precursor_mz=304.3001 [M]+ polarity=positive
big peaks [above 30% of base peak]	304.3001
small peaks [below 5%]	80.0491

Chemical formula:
C21H38N+
For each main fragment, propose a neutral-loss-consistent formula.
80.0491 C5H6N+
Structural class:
Organoheterocyclic compounds > Pyridines and derivatives > Pyridinium derivatives
In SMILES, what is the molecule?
CCCCCCCCCCCCCCCC[n+]1ccccc1
What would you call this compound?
Cetylpyridinium
Instrument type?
Orbitrap ID-X
Energy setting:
NCE 20
